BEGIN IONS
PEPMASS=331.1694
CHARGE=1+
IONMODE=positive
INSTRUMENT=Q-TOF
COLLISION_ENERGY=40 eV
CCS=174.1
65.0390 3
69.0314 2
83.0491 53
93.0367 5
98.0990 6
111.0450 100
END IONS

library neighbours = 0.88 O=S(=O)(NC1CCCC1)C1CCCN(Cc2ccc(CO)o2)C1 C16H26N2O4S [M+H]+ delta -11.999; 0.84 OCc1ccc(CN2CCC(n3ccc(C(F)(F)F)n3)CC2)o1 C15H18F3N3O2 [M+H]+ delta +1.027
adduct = [M+H]+
neutral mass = 330.1613
candidate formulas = C23H22O2 (+0.4 ppm), C13H20F2N6O2 (+1.6 ppm), C10H21F3N6O3 (-1.8 ppm), C15H26N2O4S (+2.4 ppm), C12H28Cl2N4O2 (+9.7 ppm); 47 CHNOPSFCl formulas within 10 ppm
formula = C15H26N2O4S
precursor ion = C15H27N2O4S+
smiles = CC1CN(S(=O)(=O)C(C)C)CCC1NCc1ccc(CO)o1
name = [5-({[3-methyl-1-(propane-2-sulfonyl)piperidin-4-yl]amino}methyl)furan-2-yl]methanol
